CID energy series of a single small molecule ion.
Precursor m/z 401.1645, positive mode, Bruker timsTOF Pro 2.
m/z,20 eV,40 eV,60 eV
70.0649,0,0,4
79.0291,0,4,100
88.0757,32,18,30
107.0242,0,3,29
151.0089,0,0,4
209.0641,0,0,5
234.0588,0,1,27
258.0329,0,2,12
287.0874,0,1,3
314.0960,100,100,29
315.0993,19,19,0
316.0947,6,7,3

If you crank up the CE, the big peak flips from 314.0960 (C16H16N3O2S+) to 79.0291 (C4H3N2+).
Q: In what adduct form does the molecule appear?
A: [M+H]+
Q: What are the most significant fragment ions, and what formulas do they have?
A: 314.0960 C16H16N3O2S+, 258.0329 C12H8N3O2S+, 234.0588 C12H12NO2S+, 107.0242 C5H3N2O+, 88.0757 C4H10NO+, 79.0291 C4H3N2+
Q: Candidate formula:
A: C20H24N4O3S
Q: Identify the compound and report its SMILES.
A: CC1(C)CCc2c(sc(NC(=O)c3cnccn3)c2C(=O)N2CCOCC2)C1
